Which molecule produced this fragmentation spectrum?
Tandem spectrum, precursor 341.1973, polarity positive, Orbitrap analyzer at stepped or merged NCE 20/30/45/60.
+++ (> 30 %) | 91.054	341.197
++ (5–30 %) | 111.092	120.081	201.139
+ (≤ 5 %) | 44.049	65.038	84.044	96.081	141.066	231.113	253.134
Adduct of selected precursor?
[M+H]+
Neutral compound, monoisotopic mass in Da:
340.1899
Formula, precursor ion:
C19H25N4O2+
Base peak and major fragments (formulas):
201.139 C13H17N2+; 120.081 C8H10N+; 111.092 C6H11N2+; 91.054 C7H7+
Any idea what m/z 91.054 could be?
C7H7+
Product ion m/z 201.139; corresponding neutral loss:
C6H8N2O2
Which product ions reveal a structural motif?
91.054 = benzyl/tropylium
Give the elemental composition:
C19H24N4O2
Rings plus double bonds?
10
Functional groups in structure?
tertiary amine; aniline nitrogen; benzene ring; pyrrolidine; pyrimidine
Structure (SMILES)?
c1ccc(CN2CC3CN(c4cc(=O)n(C)c(=O)n4C)CC3C2)cc1
